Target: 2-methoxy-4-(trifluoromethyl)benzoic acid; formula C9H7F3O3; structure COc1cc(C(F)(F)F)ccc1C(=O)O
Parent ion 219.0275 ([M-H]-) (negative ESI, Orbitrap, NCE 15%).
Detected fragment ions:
mass	Height %
135.0251	8
145.0269	100
155.0313	8
175.0374	39
189.0167	5
219.0271	7
